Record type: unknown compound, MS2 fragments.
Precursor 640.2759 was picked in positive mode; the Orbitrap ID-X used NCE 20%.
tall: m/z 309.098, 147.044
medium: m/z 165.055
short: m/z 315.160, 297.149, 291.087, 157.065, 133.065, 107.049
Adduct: [M+NH4]+
Formula: C34H38O11
Groups: ester; ketone; phenol; alcohol; glycoside; benzene ring
Smiles: O=C(CCc1ccc(O)cc1)CC(CCc1ccc(O)cc1)OC1OC(COC(=O)C=Cc2ccc(O)cc2)C(O)C(O)C1O
